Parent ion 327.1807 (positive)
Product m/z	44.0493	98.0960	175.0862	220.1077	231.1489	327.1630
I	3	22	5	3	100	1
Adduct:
[M+H]+
Possible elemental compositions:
C10H26N6O4S (-0.6 ppm), C18H22N4O2 (-2.6 ppm), C11H27FN6S2 (+3.6 ppm), C15H31FO2S2 (-4.7 ppm), C11H22N10S (-4.7 ppm); 18 CHNOPSFCl formulas within 5 ppm
What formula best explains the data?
C18H22N4O2
Which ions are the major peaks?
231.1489 C14H19N2O+; 220.1077 C11H14N3O2+; 175.0862 C10H11N2O+; 98.0960 C6H12N+
Functional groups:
urea; benzene ring; piperidine; pyrimidine
Translate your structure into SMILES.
Cc1ccc(NC(=O)N2CCCC(COc3ncccn3)C2)cc1
Instrument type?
Orbitrap ID-X
Collision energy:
NCE 20%
